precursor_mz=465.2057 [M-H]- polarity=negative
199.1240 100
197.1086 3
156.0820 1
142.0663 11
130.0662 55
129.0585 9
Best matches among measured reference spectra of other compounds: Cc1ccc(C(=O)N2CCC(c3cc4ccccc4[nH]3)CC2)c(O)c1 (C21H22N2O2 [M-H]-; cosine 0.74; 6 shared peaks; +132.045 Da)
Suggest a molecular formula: C27H26N6O2
Which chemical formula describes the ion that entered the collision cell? C27H25N6O2-
Structure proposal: O=C(Nc1cccc(Cn2nc3ccccn3c2=O)c1)N1CCCC(c2cc3ccccc3[nH]2)C1
Instrument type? Orbitrap ID-X, MSn scans merged into one pseudo-MS2
Collision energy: merged NCE 15/20/40/60
